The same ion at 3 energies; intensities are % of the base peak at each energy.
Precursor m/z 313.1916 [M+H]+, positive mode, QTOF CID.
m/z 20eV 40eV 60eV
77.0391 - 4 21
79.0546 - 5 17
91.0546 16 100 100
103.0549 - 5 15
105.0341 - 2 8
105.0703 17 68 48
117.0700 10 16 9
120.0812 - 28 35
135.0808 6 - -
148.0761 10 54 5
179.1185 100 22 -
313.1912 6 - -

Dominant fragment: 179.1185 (C10H15N2O+) at low energy, 91.0546 (C7H7+) at high energy.
- Top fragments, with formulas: 179.1185 C10H15N2O+, 148.0761 C9H10NO+, 120.0812 C8H10N+, 117.0700 C9H9+, 105.0703 C8H9+, 103.0549 C8H7+, 91.0546 C7H7+, 79.0546 C6H7+
- What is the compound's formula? C19H24N2O2
- Output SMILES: C(=O)(NC)c1ccc(CN(C)C(CCO)c2ccccc2)cc1
